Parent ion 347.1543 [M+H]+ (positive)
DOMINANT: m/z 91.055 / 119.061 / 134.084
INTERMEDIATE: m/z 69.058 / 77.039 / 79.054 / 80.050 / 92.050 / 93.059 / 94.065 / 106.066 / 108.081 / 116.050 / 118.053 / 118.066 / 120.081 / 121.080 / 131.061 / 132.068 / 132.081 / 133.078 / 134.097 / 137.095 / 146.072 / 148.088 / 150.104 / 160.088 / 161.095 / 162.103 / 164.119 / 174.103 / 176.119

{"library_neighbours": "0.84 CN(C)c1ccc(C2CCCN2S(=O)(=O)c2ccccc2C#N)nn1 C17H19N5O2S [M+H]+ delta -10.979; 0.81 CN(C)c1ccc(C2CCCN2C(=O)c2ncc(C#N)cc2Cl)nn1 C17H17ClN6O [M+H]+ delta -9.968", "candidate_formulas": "C11H21F3N4O5 (+1.8 ppm), C17H22N4O2S (+2.0 ppm), C16H24ClFN2O3 (+3.1 ppm), C10H27N4O5PS (+8.8 ppm); 69 CHNOPSFCl formulas within 10 ppm", "formula": "C17H22N4O2S", "fragments": "162.103 C9H12N3+, 134.084 C8H10N2+, 131.061 C8H7N2+, 119.061 C7H7N2+, 91.055 C7H7+", "smiles": "Cc1ccccc1S(=O)(=O)N1CCCC1c1ccc(N(C)C)nn1", "instrument": "Bruker timsTOF Pro 2", "collision_energy": "60 eV", "ccs": "179.1"}
